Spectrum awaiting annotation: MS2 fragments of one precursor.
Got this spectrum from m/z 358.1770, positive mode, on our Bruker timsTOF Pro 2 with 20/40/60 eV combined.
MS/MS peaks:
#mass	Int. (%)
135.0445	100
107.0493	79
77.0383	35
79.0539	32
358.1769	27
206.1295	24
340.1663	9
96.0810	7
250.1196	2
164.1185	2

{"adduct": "[M+H]+", "formula": "C19H23N3O4", "smiles": "O=C(c1ccoc1C1CC1)N1CCCC(O)(Cc2nc(C3CC3)no2)C1"}
